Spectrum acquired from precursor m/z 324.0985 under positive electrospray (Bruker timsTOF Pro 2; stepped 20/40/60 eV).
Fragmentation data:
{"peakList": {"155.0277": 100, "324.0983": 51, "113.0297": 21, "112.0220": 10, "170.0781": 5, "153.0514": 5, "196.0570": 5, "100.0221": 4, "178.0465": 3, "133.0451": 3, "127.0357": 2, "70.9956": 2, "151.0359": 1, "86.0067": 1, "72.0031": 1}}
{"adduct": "[M+H]+", "formula": "C15H15F2N3OS", "smiles": "Cc1ncc(CNC(=O)N2CCc3c(F)ccc(F)c3C2)s1", "name": "5,8-difluoro-N-[(2-methyl-1,3-thiazol-5-yl)methyl]-1,2,3,4-tetrahydroisoquinoline-2-carboxamide"}
